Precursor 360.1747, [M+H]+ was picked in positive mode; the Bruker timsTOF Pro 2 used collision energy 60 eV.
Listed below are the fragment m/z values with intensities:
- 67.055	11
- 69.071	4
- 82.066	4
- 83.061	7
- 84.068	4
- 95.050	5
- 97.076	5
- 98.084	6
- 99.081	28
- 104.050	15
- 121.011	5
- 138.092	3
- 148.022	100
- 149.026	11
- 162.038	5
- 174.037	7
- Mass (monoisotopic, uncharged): 359.1667
- What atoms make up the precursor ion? C19H26N3O2S+
- Which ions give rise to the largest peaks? 174.037 C10H8NS+, 148.022 C8H6NS+, 104.050 C7H6N+, 99.081 C6H11O+, 98.084 C5H10N2+, 97.076 C5H9N2+, 83.061 C4H7N2+, 67.055 C5H7+
- m/z 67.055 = C5H7+
- Which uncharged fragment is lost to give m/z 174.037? C9H18N2O2
- Molecular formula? C19H25N3O2S
- Degree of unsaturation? 9
- Can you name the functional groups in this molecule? amide, methoxy, tertiary amine, benzene ring, piperazine, thiazole
- SMILES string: COC(C)(C(=O)N1CCN(Cc2nc3ccccc3s2)CC1)C1CC1
